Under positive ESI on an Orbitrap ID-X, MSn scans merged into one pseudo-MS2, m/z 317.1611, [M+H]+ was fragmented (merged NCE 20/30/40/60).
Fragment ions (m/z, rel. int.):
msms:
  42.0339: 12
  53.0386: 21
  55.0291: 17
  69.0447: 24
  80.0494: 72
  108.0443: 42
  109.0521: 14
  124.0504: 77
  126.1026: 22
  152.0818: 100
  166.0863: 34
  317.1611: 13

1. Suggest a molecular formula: C16H20N4O3
2. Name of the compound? 1-(2,2-dimethyl-1,3-dioxaindan-5-yl)-3-(3-ethyl-1-methyl-1H-pyrazol-4-yl)urea
3. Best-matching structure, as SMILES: CCc1nn(C)cc1NC(=O)Nc1ccc2c(c1)OC(C)(C)O2
